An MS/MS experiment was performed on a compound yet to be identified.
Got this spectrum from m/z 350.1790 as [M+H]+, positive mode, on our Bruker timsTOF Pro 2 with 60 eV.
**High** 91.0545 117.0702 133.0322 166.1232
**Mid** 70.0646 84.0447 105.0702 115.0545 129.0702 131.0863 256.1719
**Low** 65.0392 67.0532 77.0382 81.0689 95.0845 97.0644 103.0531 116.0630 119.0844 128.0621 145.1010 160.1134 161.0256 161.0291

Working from [M+H]+: M = 350.1790 - 1.0073 = 349.1717 Da.
formula_candidates=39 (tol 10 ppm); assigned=C19H27NO3S; error=+1.6 ppm; rdbe=7
Main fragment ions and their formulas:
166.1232 C10H16NO+, loss of C9H12O2S
133.0322 C5H9O2S+, loss of C14H19NO
131.0863 C10H11+, loss of C9H17NO3S
129.0702 C10H9+, loss of C9H19NO3S
117.0702 C9H9+, loss of C10H19NO3S
115.0545 C9H7+, loss of C10H21NO3S
105.0702 C8H9+, loss of C11H19NO3S
91.0545 C7H7+, loss of C12H21NO3S; benzyl/tropylium
70.0646 C4H8N+, loss of C15H20O3S; pyrrolinium (proline/pyrrolidine immonium)
Suggested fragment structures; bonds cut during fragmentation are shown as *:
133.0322 *CC1CCS(=O)(=O)C1
131.0863 *C(*)C(CC)c1ccccc1
129.0702 *C(*)C(CC)c1ccccc1
117.0702 *C(CC)c1ccccc1
With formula C19H27NO3S, the structure that explains the spectrum is O=C(CC1CCS(=O)(=O)C1)N1CCCC1C(CC)c1ccccc1.
Note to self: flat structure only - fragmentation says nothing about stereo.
